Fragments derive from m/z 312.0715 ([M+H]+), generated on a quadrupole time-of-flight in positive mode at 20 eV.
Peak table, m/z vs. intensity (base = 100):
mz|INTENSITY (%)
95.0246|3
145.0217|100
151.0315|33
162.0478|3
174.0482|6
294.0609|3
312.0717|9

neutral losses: H2O (water) to 294.0609
formula: C14H12ClF2N3O
smiles: O=C(NC1CC1c1cccc(Cl)c1)c1ccn(C(F)F)n1
